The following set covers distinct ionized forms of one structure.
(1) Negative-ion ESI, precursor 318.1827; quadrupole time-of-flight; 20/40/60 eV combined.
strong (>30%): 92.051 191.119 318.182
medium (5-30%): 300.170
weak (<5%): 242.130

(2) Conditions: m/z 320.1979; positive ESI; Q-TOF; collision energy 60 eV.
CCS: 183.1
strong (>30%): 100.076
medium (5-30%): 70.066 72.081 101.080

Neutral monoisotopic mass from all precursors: 319.1900 from 318.1827 as [M-H]-, 319.1906 from 320.1979 as [M+H]+.
formula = C17H25N3O3
fragments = from the [M+H]+ precursor, 100.076 C5H10NO+, 72.081 C4H10N+, 70.066 C4H8N+
smiles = c1ccc(NC(=O)CN2CCOCC2)c(C(=O)NCC(C)C)c1
name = N-(2-methylpropyl)-2-[2-(morpholin-4-yl)acetamido]benzamide
